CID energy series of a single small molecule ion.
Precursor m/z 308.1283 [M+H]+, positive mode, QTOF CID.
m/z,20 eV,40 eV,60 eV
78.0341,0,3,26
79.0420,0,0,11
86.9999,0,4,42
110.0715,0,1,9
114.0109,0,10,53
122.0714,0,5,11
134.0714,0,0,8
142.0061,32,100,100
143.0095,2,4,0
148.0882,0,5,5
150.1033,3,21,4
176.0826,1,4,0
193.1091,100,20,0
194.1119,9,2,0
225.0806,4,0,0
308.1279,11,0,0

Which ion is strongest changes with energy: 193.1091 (C9H13N4O+) at the low end, 142.0061 (C6H5ClNO+) at the high end.
FRAGMENTS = 193.1091 C9H13N4O+; 150.1033 C8H12N3+; 142.0061 C6H5ClNO+; 122.0714 C6H8N3+; 114.0109 C5H5ClN+; 79.0420 C5H5N+; 78.0341 C5H4N+
FORMULA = C14H18ClN5O
SMILES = Cc1nc(C2CCCCN2C(=O)c2cc(Cl)cn2C)n[nH]1
NAME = 1-(4-chloro-1-methyl-1H-pyrrole-2-carbonyl)-2-(5-methyl-1H-1,2,4-triazol-3-yl)piperidine
